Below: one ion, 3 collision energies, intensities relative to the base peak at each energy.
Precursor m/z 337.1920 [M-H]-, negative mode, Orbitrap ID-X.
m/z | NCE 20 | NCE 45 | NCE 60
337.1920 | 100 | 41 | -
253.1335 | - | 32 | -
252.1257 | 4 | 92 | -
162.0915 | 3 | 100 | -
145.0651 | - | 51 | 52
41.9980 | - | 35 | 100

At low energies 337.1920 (C21H25N2O2-) dominates the spectrum; 41.9980 (CNO-) does so at high energies.
Label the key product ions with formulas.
253.1335 C16H17N2O-; 252.1257 C16H16N2O-; 162.0915 C10H12NO-; 41.9980 CNO-
Top-ranked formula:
C21H26N2O2
Connectivity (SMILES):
Cc1ccccc1CCC(=O)NC(c1cccnc1)C1CCOCC1
